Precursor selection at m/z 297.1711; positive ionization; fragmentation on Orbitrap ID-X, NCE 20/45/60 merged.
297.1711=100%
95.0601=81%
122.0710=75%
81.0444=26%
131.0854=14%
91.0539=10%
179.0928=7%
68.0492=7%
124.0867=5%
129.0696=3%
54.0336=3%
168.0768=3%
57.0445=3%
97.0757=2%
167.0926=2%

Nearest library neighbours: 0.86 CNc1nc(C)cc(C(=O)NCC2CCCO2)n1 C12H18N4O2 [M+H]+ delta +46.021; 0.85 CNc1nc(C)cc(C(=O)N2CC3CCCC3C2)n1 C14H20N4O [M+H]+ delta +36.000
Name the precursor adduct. [M+H]+
Give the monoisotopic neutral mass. 296.1637
Candidate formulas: C17H20N4O (+0.4 ppm), C9H22ClFN8 (-0.6 ppm), C13H25FO6 (+1.0 ppm), C17H28S2 (+2.0 ppm); 9 CHNOPSFCl formulas within 5 ppm
From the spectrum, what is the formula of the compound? C17H20N4O
What's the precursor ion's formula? C17H21N4O+
Translate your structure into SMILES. CNc1nc(C)cc(C(=O)N2CCC(c3ccccc3)C2)n1
